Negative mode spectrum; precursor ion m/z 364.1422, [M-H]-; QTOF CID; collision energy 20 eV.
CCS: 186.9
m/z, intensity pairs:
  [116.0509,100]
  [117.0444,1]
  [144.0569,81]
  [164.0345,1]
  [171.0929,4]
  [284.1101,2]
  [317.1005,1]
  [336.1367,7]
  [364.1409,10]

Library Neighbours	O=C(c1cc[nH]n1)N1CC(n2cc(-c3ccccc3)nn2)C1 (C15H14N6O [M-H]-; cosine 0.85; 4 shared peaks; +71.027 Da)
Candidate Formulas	C19H19N5O3 (+1.9 ppm), C11H23N7O5S (+3.7 ppm), C13H23F4NO6 (+9.1 ppm), C17H26F3NS2 (+9.9 ppm); 73 CHNOPSFCl formulas within 10 ppm
Formula	C19H19N5O3
Fragments	171.0929 C11H11N2-, 144.0569 C8H6N3-
Smiles	O=C(C(C)NC(=O)c1ccoc1)N1CC(n2cc(-c3ccccc3)nn2)C1
Name	N-{1-oxo-1-[3-(4-phenyl-1H-1,2,3-triazol-1-yl)azetidin-1-yl]propan-2-yl}furan-3-carboxamide
